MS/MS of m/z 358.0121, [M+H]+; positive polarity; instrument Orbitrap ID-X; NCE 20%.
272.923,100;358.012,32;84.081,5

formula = C14H16INS
smiles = Ic1ccc2scc(CN3CCCCC3)c2c1
